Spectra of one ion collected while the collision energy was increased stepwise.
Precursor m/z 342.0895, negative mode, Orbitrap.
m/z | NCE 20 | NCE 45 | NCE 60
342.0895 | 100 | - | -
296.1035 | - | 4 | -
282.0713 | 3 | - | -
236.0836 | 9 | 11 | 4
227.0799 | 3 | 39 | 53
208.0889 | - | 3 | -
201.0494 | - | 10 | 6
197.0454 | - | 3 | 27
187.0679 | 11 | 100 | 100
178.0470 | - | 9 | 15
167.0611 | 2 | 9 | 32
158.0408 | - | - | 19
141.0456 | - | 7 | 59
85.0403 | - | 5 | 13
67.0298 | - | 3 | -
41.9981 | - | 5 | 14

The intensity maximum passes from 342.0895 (C15H15F3N3OS-) at low energy to 187.0679 (C11H8FN2-) at high energy.
adduct	[M-H]-
fragments	227.0799 C11H10F3N2-, 187.0679 C11H8FN2-, 178.0470 C10H6F2N-, 167.0611 C11H7N2-, 158.0408 C10H5FN-, 85.0403 C3H5N2O-, 41.9981 CNO-
formula	C15H16F3N3OS
smiles	c1cccc2[nH]c(C(F)(F)F)c(CCNC(=O)C3CSCN3)c12
